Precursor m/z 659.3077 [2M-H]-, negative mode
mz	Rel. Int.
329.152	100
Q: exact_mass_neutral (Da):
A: 330.1580
Q: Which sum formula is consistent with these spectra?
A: C18H22N2O4
Q: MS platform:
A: Bruker timsTOF Pro 2
Q: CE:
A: 20 eV
Q: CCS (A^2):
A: 251.1
